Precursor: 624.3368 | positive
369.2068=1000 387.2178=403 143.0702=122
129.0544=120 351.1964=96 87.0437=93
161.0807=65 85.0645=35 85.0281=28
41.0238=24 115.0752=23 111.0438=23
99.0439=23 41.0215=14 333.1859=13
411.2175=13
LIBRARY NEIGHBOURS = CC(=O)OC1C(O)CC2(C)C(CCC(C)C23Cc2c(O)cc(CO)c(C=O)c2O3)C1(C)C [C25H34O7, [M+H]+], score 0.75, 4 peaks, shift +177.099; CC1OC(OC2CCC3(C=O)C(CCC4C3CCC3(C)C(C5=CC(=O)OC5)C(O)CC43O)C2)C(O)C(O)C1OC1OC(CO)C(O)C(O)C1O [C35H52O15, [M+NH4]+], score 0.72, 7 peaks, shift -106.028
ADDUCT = [M+NH4]+
FORMULA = C32H46O11
PRECURSOR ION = C32H50NO11+
FRAGMENTS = 387.2178 C23H31O5+; 369.2068 C23H29O4+; 351.1964 C23H27O3+; 161.0807 C7H13O4+; 143.0702 C7H11O3+; 129.0544 C6H9O3+; 87.0437 C4H7O2+; 85.0645 C5H9O+
SMILES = COC1C(O)C(C)OC(OC2C=C3C(OC(C)=O)CC4(O)C(CCC5(C)C(C6=CC(=O)OC6)CCC54O)C3(C)CC2)C1O
INSTRUMENT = Orbitrap ID-X
COLLISION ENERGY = NCE 20%
